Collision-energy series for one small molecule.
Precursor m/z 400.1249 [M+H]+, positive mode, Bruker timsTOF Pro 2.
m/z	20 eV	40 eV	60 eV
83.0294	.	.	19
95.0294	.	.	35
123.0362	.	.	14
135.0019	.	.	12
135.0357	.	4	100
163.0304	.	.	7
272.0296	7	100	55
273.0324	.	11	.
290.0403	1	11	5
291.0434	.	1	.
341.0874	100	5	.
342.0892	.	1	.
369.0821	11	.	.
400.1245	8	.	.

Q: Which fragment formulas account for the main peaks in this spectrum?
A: 369.0821 C18H14FN4O2S+, 341.0874 C17H14FN4OS+, 272.0296 C13H7FN3OS+, 95.0294 C6H4F+
Q: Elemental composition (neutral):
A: C19H18FN5O2S
Q: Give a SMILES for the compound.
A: CNC(=O)C1CCCN1C(=O)c1nc(-c2cccs2)n(-c2ccc(F)cc2)n1
Q: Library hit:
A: (2S)-1-[1-(4-fluorophenyl)-5-(thiophen-2-yl)-1H-1,2,4-triazole-3-carbonyl]-N-methylpyrrolidine-2-carboxamide
